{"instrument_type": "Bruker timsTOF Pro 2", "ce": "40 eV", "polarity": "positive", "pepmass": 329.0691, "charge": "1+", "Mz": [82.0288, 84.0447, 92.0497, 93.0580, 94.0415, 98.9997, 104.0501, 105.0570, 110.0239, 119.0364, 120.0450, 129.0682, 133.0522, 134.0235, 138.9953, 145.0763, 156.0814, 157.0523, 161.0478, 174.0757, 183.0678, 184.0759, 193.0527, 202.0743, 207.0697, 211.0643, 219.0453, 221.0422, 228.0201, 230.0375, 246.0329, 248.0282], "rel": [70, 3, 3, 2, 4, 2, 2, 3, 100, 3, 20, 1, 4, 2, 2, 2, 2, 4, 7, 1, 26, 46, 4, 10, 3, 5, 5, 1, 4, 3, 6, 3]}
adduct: [M+H]+
formula: C17H13ClN2O3
smiles: Cc1cc(C(=O)Nc2ccccc2Oc2ccccc2Cl)on1
